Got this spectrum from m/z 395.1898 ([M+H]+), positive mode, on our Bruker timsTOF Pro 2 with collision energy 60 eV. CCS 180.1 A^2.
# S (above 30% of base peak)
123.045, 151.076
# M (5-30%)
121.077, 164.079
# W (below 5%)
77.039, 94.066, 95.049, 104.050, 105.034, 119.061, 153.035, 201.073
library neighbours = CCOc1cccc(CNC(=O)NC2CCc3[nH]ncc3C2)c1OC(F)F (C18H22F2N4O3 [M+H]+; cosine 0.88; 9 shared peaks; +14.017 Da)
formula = C19H24F2N4O3
fragments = 201.073 C10H11F2O2+, 121.077 C7H9N2+, 105.034 C7H5O+, 77.039 C6H5+
rdbe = 9
smiles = CN(Cc1ccc(OC(F)F)c(OCC)c1)C(=O)NC1CCc2[nH]ncc2C1
